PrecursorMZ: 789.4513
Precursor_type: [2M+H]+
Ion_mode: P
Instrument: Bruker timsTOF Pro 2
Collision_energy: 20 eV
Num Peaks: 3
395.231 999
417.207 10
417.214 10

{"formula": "C20H26N8O", "fragments": "395.231 C20H27N8O+"}
